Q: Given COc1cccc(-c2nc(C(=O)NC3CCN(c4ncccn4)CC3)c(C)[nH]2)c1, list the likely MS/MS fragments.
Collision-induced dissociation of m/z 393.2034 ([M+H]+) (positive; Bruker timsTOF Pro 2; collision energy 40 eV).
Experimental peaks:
+ [below 5%] at m/z 200.059.
++ [5-30%] at m/z 134.072 [C7H8N3+], 160.078, 233.093.
+++ [above 30% of base peak] at m/z 108.056 [C5H6N3+], 162.103 [C9H12N3+], 215.082 [C12H11N2O2+].
